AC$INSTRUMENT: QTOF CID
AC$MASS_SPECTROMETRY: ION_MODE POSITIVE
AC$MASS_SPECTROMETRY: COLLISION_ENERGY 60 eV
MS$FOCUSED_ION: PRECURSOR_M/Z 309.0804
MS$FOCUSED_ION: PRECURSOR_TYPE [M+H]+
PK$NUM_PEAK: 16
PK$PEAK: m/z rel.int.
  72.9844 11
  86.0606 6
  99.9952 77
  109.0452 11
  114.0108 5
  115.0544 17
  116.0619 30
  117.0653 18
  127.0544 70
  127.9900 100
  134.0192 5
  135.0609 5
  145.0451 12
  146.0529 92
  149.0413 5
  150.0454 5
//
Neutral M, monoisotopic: 308.0728. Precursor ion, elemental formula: C15H15ClFN2O2+. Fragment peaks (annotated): 146.0529 C10H7F+; 145.0451 C10H6F+; 127.9900 C5H3ClNO+; 127.0544 C10H7+; 116.0619 C9H8+; 115.0544 C9H7+; 109.0452 C7H6F+; 99.9952 C4H3ClN+. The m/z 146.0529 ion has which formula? C10H7F+. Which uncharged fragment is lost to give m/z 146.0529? C5H8ClN2O2. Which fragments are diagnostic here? 109.0452 = fluorobenzyl. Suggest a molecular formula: C15H14ClFN2O2. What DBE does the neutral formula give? 9. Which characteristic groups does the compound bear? amide; alcohol; benzene ring; pyrrolidine; aryl fluoride; aryl chloride. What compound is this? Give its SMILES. O=C(c1cc(Cl)c[nH]1)N1CC(O)CC1c1ccc(F)cc1.
